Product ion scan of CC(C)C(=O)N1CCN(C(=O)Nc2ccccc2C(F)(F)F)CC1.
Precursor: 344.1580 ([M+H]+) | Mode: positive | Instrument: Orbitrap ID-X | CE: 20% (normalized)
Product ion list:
113.0709:100 87.0916:60 157.1335:21 43.0543:9 71.0491:8 183.1130:5 41.0386:3
